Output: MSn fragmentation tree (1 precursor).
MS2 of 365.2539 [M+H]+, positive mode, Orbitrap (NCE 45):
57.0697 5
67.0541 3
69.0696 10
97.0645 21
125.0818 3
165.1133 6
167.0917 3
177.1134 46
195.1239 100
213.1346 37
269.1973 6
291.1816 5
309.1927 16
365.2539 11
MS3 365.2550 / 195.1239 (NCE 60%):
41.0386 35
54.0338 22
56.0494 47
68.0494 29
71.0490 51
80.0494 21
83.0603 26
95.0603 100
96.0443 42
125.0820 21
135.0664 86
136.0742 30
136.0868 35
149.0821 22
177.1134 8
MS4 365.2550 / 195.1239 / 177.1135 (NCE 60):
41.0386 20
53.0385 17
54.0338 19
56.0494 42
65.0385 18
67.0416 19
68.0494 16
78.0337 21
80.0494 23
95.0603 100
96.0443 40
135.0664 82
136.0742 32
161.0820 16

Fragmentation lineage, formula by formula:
C19H33N4O3+, minus C10H18O2 gives C9H15N4O+, minus H2O gives C9H13N4+
{"formula": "C19H32N4O3", "smiles": "CC(C)Cn1c(C2CCCO2)nnc1N1CC(C)OC2(CCOCC2)C1"}
